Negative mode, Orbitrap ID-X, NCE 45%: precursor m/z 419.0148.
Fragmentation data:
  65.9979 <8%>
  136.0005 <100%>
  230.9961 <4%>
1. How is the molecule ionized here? [M-H]-
2. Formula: C16H12F4N2O3S2
3. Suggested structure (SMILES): Cc1cc(F)ccc1NS(=O)(=O)c1cc(-c2cc(C(F)(F)F)on2)sc1C
